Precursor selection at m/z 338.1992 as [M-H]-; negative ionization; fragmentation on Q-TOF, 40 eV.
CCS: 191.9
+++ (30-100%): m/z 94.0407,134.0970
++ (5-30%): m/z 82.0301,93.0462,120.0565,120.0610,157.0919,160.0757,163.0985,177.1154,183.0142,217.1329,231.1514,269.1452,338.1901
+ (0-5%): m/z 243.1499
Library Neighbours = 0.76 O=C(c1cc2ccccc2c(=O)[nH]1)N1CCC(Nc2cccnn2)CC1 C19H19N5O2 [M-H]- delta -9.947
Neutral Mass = 339.2059
Formula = C19H25N5O
Smiles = Cc1cc(C)c(NC(=O)CN2CCN(c3cnccn3)CC2)c(C)c1
